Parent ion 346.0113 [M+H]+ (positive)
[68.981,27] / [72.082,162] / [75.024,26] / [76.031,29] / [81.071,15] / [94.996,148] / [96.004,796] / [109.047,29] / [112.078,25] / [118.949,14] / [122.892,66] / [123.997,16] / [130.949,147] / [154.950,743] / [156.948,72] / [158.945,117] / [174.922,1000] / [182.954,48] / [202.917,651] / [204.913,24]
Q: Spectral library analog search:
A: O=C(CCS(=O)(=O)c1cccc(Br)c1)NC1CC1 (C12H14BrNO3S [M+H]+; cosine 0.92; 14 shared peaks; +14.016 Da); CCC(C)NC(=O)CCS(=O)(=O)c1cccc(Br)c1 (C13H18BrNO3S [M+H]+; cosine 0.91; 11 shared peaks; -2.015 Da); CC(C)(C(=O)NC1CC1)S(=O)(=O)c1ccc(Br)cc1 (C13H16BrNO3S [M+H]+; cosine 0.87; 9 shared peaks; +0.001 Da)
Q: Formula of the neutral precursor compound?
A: C13H16BrNO3S
Q: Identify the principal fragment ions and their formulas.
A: 174.922 C5H4BrS+; 154.950 C6H4Br+; 96.004 C5H4S+
Q: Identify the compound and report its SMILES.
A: c1ccc(Br)cc1S(=O)(=O)CCC(=O)NCC(=C)C
Q: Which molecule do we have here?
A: 3-(3-bromobenzenesulfonyl)-N-(2-methylprop-2-en-1-yl)propanamide
Q: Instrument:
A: Bruker timsTOF Pro 2
Q: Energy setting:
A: 60 eV
Q: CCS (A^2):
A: 173.5
